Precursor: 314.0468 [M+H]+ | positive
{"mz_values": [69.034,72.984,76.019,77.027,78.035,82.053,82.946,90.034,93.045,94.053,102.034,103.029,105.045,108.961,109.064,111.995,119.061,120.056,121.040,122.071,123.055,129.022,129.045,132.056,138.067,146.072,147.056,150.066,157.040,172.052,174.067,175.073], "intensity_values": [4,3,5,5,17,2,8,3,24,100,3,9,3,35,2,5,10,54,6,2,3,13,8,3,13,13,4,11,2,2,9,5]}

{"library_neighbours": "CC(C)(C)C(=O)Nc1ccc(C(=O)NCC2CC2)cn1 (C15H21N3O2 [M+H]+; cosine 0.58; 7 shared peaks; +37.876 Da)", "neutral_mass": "313.0385", "formula": "C13H13Cl2N3O2", "smiles": "O=C(NCC=C(Cl)Cl)c1ccnc(NC(=O)C2CC2)c1", "instrument": "Bruker timsTOF Pro 2", "collision_energy": "60 eV", "ccs": "178.8"}
